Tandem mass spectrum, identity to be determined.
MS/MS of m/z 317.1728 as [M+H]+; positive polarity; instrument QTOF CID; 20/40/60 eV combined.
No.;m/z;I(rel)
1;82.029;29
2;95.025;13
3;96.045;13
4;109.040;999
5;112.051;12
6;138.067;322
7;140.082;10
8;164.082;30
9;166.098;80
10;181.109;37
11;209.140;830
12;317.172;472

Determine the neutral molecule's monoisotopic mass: 316.1648
Any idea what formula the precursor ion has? C15H21N6O2+
Which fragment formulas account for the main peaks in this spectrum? 209.140 C10H17N4O+, 181.109 C8H13N4O+, 166.098 C8H12N3O+, 138.067 C6H8N3O+, 109.040 C5H5N2O+
What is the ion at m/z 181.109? C8H13N4O+
For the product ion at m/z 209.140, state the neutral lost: C5H4N2O
Which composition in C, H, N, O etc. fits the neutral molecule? C15H20N6O2
Ring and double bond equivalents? 9
Which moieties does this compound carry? amide; aniline nitrogen; piperazine; pyrazole; pyrimidine
Best-matching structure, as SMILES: CCOc1ccnc(N2CCN(C(=O)c3cn[nH]c3C)CC2)n1
